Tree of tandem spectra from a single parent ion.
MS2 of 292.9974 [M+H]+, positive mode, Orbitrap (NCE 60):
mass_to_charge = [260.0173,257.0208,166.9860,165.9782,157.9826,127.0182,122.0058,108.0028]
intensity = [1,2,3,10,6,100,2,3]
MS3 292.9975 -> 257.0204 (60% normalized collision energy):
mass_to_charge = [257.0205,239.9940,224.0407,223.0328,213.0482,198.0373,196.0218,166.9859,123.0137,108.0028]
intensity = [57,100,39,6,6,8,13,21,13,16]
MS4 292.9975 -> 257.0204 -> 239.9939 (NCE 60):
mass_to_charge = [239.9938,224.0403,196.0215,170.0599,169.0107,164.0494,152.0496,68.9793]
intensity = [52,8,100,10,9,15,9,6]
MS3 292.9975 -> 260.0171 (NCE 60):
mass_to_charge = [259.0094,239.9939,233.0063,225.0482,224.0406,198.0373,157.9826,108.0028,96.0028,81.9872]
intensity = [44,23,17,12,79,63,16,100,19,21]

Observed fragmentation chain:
C13H10ClN2S2+ -(ClH)-> C13H9N2S2+ -(H3N)-> C13H6NS2+
C13H10ClN2S2+ -(HS)-> C13H9ClN2S+
1. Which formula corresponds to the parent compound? C13H9ClN2S2
2. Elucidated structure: Nc1ccc(Sc2nc3ccccc3s2)c(Cl)c1
3. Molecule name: 4-(benzo[d]thiazol-2-ylthio)-3-chloroaniline
